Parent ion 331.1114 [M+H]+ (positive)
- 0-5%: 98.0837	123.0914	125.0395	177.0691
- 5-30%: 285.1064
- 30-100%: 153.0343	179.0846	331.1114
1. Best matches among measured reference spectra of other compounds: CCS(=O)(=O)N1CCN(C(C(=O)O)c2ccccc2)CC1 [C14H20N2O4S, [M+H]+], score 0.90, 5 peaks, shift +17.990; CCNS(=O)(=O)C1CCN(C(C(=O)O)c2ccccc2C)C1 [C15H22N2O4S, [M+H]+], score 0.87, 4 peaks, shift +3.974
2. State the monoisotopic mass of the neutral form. 330.1050
3. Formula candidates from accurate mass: C11H24Cl2N4OS (-2.0 ppm), C14H19FN2O4S (-2.5 ppm), C9H22N4O5S2 (+2.9 ppm); 38 CHNOPSFCl formulas within 5 ppm
4. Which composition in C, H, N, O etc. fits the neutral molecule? C14H19FN2O4S
5. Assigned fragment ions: 285.1064 C13H18FN2O2S+, 179.0846 C6H15N2O2S+, 153.0343 C8H6FO2+
6. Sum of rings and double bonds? 6
7. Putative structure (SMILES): c1cc(F)ccc1C(C(=O)O)N1CCCN(S(C)(=O)=O)CC1
8. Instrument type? Orbitrap ID-X
9. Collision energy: NCE 20
